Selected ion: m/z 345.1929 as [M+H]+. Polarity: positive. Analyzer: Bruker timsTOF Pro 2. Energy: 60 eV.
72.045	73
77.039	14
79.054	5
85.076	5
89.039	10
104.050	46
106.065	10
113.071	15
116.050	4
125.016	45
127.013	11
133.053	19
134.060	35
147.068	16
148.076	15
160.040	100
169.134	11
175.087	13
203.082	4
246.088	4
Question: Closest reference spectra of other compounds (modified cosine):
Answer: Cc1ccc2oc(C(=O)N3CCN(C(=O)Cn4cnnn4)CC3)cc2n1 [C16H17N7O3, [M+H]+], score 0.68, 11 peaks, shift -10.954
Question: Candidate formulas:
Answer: C18H24N4O3 (+2.3 ppm), C16H21FN8 (-4.9 ppm), C14H30ClFN2O4 (-6.4 ppm), C15H25F5N2O (-9.0 ppm); 41 CHNOPSFCl formulas within 10 ppm
Question: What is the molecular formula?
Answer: C18H24N4O3
Question: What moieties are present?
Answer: amide, urea, pyridine, piperazine, furan
Question: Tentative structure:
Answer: N1(C(=O)c2cc3nc(C)ccc3o2)CCN(C(=O)N(C)C)CC1(C)C
